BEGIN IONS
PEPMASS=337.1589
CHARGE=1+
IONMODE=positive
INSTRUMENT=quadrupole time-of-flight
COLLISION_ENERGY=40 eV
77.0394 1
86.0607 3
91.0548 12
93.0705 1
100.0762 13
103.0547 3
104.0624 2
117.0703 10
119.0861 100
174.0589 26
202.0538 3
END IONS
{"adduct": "[M+H]+", "precursor_ion": "C17H25N2O3S+", "diagnostic_ions": "100.0762 = methylene-morpholinium, 91.0548 = benzyl/tropylium", "formula": "C17H24N2O3S", "smiles": "Cc1ccc(C(C)NC(=O)CSCC(=O)N2CCOCC2)cc1", "name": "N-[1-(4-methylphenyl)ethyl]-2-{[2-(morpholin-4-yl)-2-oxoethyl]sulfanyl}acetamide"}
